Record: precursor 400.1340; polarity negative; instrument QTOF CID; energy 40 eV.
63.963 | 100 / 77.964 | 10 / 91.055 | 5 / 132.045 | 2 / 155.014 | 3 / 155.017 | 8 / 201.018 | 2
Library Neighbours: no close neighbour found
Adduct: [M-H]-
Candidate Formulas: C20H23N3O4S (+0.9 ppm), C19H28ClNO4S (-3.7 ppm), C16H29ClFNO5S (-6.5 ppm); 133 CHNOPSFCl formulas within 10 ppm
Formula: C20H23N3O4S
Smiles: COc1cc(OC)cc(C(NS(=O)(=O)Cc2ccccc2)c2nccn2C)c1
